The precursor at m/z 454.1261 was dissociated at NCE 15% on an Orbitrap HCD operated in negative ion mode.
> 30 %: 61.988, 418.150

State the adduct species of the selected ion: [M+Cl]-. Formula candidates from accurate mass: C13H28F2N5O4PS (-0.2 ppm), C20H20F3N5O2 (-0.5 ppm), C14H26Cl2F3N7 (-2.8 ppm); 71 CHNOPSFCl formulas within 5 ppm. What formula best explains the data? C20H20F3N5O2. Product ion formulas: 418.150 C20H19F3N5O2-. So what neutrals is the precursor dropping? ClH (hydrogen chloride) to 418.150. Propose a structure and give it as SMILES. CN(c1ncccc1C(F)(F)F)C1CCCN(C(=O)c2cc(-c3ccco3)[nH]n2)C1.
